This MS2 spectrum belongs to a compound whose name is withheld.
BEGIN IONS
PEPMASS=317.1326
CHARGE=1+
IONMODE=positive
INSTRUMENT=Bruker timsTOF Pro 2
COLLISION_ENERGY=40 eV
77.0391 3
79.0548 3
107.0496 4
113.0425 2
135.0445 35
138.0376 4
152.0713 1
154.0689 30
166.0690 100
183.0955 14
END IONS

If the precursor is [M+H]+, then M = 317.1326 - 1.0073 = 316.1253 Da.
Within 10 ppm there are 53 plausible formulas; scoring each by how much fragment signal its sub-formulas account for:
C10H20N8S2 +0.3 ppm, 79%
C14H21FN2O3S -1.2 ppm, 100%
C17H20N2O2S +2.5 ppm, 100%
C12H21ClN6S +5.2 ppm, 81%
C10H17FN8OS +7.3 ppm, 81%
Tie-break: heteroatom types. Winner C17H20N2O2S (+2.5 ppm, RDBE 9); runner-up C14H21FN2O3S needs more element kinds.
Top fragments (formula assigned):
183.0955 C9H15N2S+, loss of C8H6O2
166.0690 C9H12NS+, loss of C8H9NO2
154.0689 C8H12NS+, loss of C9H9NO2
138.0376 C7H8NS+, loss of C10H13NO2
135.0445 C8H7O2+, loss of C9H14N2S
107.0496 C7H7O+, loss of C10H14N2OS
79.0548 C6H7+, loss of C11H14N2O2S
Suggested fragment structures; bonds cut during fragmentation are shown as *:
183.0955 *NCCc1nc2c(s1)CCCC2
166.0690 *CCc1nc2c(s1)CCCC2
154.0689 *Cc1nc2c(s1)CCCC2
138.0376 *c1nc2c(s1)CCCC2
It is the C17H20N2O2S compound drawn as C(Cc1nc2c(s1)CCCC2)NC(=O)c1cc(C)ccc1O.
